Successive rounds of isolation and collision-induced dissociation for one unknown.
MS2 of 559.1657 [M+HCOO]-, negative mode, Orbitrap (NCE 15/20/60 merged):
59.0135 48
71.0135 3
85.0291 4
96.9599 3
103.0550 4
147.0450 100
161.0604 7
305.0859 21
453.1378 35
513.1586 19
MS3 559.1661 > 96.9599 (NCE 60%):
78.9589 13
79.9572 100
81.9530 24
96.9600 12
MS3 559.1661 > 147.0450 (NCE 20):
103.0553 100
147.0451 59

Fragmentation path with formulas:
C24H31O15- -(C15H24O13)-> C9H7O2-
FORMULA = C23H30O13
SMILES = CC(=O)OC1C(CO)OC(CO)(OC2OC(COC(=O)C=Cc3ccccc3)C(O)C(O)C2O)C1O
